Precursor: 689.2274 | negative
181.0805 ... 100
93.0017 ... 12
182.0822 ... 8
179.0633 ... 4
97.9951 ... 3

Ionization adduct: [2M-H]-. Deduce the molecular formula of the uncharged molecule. C14H23N3O3S2. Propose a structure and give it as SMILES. CCS(=O)(=O)CCNC(=O)Nc1ncc(C2CCCCC2)s1. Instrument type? Bruker timsTOF Pro 2. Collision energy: 60 eV. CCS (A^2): 269.4.
